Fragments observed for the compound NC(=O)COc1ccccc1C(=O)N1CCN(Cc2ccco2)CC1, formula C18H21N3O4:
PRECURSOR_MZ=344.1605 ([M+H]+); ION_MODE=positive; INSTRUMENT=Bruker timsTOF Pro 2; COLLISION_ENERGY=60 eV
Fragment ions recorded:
major (over 30%): [121.0294 [C7H5O2+] 81.0346 [C5H5O+]]
moderate (5 to 30%): [93.0347 [C6H5O+]]
Collision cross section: 174.8
